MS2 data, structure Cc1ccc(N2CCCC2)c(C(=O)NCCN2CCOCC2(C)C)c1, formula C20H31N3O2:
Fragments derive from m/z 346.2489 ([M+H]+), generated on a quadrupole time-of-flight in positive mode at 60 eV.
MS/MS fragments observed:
170.097 100 C12H12N+
155.073 85 C11H9N+
154.066 54 C11H8N+
128.063 23 C10H8+
188.108 17 C12H14NO+
143.085 13 C11H11+
168.081 10 C12H10N+
153.070 7
144.082 7 C10H10N+
169.088 6 C12H11N+
146.060 6 C9H8NO+
127.055 5 C10H7+
130.067 5 C9H8N+
91.055 4 C7H7+
160.076 4 C10H10NO+
Ion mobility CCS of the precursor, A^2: 187.5
